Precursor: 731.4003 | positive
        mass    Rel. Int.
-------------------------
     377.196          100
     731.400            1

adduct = [2M+Na]+
formula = C20H26N4O2
fragments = 377.196 C20H26N4NaO2+
instrument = Bruker timsTOF Pro 2
collision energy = 20/40/60 eV combined
ccs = 281.9
